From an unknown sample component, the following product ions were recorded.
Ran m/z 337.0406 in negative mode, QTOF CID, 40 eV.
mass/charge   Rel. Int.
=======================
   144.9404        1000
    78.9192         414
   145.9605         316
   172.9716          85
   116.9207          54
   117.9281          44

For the [M-H]- case the neutral comes to 337.0406 + 1.0073 = 338.0479 Da.
The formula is C12H15BrN6O (-3.5 ppm, RDBE 8).
Candidate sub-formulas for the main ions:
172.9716 C5H6BrN2-, loss of C7H8N4O
144.9404 C3H2BrN2-, loss of C9H12N4O
78.9192 Br-, loss of C12H14N6O; bromide
Fragment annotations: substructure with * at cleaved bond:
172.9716 *c1c(Br)cnn1CC
144.9404 *c1c(Br)cnn1*
The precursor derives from 4-bromo-N-[4-(dimethylamino)pyrimidin-5-yl]-1-ethyl-1H-pyrazole-5-carboxamide (C12H15BrN6O), SMILES CCn1ncc(Br)c1C(=O)Nc1cncnc1N(C)C.
